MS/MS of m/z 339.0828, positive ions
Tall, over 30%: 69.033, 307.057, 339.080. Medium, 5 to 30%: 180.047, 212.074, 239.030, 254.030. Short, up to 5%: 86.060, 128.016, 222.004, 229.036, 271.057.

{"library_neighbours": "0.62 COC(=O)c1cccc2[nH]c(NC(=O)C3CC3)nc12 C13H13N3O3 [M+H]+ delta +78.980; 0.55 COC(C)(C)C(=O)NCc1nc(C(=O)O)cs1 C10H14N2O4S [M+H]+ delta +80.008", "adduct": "[M+H]+", "candidate_formulas": "C15H18N2O3S2 (-1.1 ppm), C7H15Cl2F3N8 (+1.9 ppm), C7H17ClF2N6O3S (+4.7 ppm); 53 CHNOPSFCl formulas within 5 ppm", "formula": "C15H18N2O3S2", "precursor_ion": "C15H19N2O3S2+", "fragments": "307.057 C14H15N2O2S2+, 239.030 C10H11N2OS2+, 212.074 C10H14NO2S+, 180.047 C9H10NOS+, 69.033 C4H5O+", "smiles": "COC(=O)c1c(NC(=S)NC(=O)C2CC2)sc2c1CCCC2", "instrument": "Orbitrap ID-X", "collision_energy": "NCE 15%"}
